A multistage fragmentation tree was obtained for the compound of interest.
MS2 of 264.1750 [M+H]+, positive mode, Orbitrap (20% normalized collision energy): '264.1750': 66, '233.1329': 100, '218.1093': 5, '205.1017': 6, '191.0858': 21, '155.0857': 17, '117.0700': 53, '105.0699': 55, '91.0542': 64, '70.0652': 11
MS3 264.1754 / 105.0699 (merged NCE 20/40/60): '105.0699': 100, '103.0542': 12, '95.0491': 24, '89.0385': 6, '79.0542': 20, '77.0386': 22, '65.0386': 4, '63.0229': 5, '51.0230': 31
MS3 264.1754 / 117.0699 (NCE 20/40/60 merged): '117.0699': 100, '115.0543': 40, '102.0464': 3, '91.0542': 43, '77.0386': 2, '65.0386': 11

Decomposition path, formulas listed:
C19H22N+, minus C11H13N gives C8H9+
C19H22N+, minus C10H13N gives C9H9+
Proposed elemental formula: C19H21N. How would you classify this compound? Dibenzocycloheptenes. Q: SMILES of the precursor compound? CNCCC=C1c2ccccc2CCc2ccccc21. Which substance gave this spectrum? nortriptyline.
